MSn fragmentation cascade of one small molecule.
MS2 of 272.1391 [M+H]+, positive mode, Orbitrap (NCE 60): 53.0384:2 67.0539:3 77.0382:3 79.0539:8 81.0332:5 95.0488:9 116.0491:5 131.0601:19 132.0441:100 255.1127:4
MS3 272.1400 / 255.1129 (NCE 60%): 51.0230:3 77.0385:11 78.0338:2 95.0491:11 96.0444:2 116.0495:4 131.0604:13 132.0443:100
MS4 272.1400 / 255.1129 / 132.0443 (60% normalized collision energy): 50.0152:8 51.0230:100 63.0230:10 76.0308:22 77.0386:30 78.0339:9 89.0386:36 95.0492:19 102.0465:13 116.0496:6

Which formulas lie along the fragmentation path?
C15H18N3O2+, minus H3N gives C15H15N2O2+, minus C7H9NO gives C8H6NO+
1. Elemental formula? C15H17N3O2
2. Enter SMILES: NCc1ccc(-c2noc(C3CC4CCC3O4)n2)cc1
